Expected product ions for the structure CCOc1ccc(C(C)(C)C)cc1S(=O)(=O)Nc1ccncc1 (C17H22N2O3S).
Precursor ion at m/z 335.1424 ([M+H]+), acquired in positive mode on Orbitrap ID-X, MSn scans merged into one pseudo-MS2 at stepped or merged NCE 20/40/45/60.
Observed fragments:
strong (>30%): 95.060 [C5H7N2+] 335.142 [C17H23N2O3S+]
medium (5-30%): 57.070 [C4H9+] 78.034 [C5H4N+] 93.045 [C5H5N2+] 94.052 [C5H6N2+] 121.065 [C8H9O+] 157.006 [C5H5N2O2S+] 291.080 [C14H15N2O3S+]
weak (<5%): 67.041 149.096 [C10H13O+] 197.063 [C10H13O2S+]
